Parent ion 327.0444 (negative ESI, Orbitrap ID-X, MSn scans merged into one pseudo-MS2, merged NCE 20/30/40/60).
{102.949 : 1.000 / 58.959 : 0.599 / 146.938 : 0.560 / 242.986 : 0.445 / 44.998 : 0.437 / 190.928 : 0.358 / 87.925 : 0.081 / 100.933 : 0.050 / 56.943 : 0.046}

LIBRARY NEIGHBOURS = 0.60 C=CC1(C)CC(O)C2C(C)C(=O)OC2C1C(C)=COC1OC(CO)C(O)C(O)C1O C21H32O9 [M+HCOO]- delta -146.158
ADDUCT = [M-H]-
CANDIDATE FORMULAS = C16H12N2O4S (-0.3 ppm), C11H10ClF5N4 (+0.8 ppm), C14H6F2N6O2 (-1.1 ppm), C13H10F2N2O6 (+3.0 ppm), C13H13FN2O5S (-3.8 ppm); 53 CHNOPSFCl formulas within 5 ppm
FORMULA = C16H12N2O4S
PRECURSOR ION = C16H11N2O4S-
FRAGMENTS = 44.998 CHO2-
SMILES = c1(C(=O)NCc2ccoc2)cnc(-c2ccc3c(c2)OCO3)s1
